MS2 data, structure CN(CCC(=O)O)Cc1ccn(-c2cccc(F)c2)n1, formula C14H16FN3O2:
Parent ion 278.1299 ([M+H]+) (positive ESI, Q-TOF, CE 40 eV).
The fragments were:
175.067 100
148.056 17
135.048 17
134.040 16
95.030 6
128.050 3
122.041 3
146.043 3
174.059 2
